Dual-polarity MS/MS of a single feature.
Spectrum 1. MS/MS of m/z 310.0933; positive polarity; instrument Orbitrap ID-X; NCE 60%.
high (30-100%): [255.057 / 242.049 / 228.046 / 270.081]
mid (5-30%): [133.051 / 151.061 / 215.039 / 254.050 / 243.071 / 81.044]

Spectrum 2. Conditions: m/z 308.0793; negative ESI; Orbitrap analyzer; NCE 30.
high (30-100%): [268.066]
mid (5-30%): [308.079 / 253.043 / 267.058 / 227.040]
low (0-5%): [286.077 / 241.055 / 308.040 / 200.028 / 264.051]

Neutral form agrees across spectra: 309.0860 from 310.0933 as [M+H]+; 309.0866 from 308.0793 as [M-H]-.
Give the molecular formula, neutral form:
C13H13F2N5S
Exercise: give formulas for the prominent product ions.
from the [M+H]+ precursor, 270.081 C13H12N5S+, 255.057 C12H9N5S+, 242.049 C11H8N5S+, 228.046 C11H8N4S+, 215.039 C10H7N4S+
Best-matching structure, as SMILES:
CCc1cc2c(Nc3cnn(C)c3C(F)F)ncnc2s1
